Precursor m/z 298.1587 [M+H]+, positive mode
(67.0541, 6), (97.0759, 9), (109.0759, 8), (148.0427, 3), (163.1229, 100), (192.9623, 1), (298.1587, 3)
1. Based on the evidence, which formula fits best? C14H23N3O2S
2. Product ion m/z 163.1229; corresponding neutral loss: C4H9NO2S
3. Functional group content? sulfone, tertiary amine, pyrazole
4. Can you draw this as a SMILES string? Cn1cc(CN2CCS(=O)(=O)CC2)c(C2CCCC2)n1
5. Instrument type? Orbitrap ID-X
6. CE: NCE 30
